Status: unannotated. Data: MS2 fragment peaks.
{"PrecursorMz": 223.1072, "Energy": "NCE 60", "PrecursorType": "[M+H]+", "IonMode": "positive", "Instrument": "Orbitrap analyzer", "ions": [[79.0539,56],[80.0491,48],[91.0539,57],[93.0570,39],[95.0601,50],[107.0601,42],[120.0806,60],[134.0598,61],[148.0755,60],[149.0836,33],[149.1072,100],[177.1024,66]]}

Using [M+H]+, the arithmetic 223.1072 - 1.0073 gives 222.0999 Da for M.
Accurate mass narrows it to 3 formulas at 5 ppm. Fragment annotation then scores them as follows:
C9H16F2N2S -1.4 ppm, 29%
C6H15ClN6O +1.5 ppm, 23%
C11H14N2O3 -2.3 ppm, 100%
m/z 177.1024 -> C10H13N2O+ (from C11H14N2O3); no match within C9H16F2N2S.
Record: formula C11H14N2O3; mass accuracy -2.3 ppm; RDBE 6; chosen by fragment support.
Taking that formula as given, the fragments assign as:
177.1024 C10H13N2O+, loss of formic acid (or H2O + CO) (CH2O2)
149.1072 C9H13N2+, loss of C2H2O3
149.0836 C9H11NO+, loss of C2H4NO2
148.0755 C9H10NO+, loss of C2H5NO2
134.0598 C8H8NO+, loss of C3H7NO2
107.0601 C6H7N2+, loss of C5H8O3
95.0601 C5H7N2+, loss of C6H8O3
Fragment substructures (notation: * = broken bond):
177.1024 *Cn1nc2c(cc1=O)CCCCC2
Record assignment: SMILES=n1(CC(=O)O)nc2c(cc1=O)CCCCC2; formula=C11H14N2O3
